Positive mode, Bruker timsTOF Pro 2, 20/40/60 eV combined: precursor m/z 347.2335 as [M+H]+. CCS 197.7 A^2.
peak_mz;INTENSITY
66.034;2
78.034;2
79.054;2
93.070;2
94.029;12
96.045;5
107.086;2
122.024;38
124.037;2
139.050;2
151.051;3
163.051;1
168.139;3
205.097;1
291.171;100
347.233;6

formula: C20H30N2O3
smiles: n1ccc(C(=O)N2CCC(C3CCOCC3)CC2)cc1OC(C)CC
